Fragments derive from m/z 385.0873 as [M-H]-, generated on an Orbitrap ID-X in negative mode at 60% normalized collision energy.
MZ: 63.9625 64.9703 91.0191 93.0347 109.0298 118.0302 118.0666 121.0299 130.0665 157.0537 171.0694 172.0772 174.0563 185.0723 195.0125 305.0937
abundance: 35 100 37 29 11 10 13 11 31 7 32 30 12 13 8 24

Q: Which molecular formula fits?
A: C19H18N2O5S
Q: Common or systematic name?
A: N-[(2H-1,3-BENZODIOXOL-5-YL)METHYL]-4-(3,5-DIMETHYL-1,2-OXAZOL-4-YL)BENZENE-1-SULFONAMIDE
Q: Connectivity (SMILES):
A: Cc1noc(C)c1-c1ccc(S(=O)(=O)NCc2ccc3c(c2)OCO3)cc1
